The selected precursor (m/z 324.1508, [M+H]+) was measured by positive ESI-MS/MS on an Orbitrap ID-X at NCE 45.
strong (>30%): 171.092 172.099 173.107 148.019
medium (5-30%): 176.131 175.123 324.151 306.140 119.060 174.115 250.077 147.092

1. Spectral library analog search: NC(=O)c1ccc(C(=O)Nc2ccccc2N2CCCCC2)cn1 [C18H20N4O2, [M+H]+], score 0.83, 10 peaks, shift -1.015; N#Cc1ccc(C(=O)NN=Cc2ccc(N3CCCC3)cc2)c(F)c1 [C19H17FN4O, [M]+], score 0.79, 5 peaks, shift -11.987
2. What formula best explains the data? C19H18FN3O
3. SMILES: C1CCN(c2ccccc2NC(=O)c2ccc(C#N)cc2F)CC1
